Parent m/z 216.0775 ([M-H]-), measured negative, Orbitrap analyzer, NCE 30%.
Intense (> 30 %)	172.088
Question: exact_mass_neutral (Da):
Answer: 217.0851
Question: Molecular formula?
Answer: C11H11N3O2
Question: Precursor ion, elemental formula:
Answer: C11H10N3O2-
Question: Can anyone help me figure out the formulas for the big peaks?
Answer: 172.088 C10H10N3-
Question: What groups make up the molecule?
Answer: carboxylic acid; benzene ring; pyrimidine
Question: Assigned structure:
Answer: CCNc1ncnc2cc(C(=O)O)ccc12
Question: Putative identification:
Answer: 4-(ethylamino)quinazoline-7-carboxylic acid
